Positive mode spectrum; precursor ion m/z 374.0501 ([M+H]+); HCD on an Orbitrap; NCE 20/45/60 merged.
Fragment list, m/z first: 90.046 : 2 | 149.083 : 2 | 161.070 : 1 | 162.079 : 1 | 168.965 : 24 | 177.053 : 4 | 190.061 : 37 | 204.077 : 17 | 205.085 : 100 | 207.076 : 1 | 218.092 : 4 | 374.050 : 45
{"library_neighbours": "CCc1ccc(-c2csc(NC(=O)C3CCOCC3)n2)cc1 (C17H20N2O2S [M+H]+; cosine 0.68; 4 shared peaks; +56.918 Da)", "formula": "C17H16BrN3O2", "fragments": "218.092 C11H12N3O2+, 205.085 C10H11N3O2+, 204.077 C10H10N3O2+, 190.061 C9H8N3O2+, 168.965 C7H6Br+", "smiles": "O=c1[nH]n2c(=O)c3c([nH]c2c1Cc1cccc(Br)c1)CCCC3"}
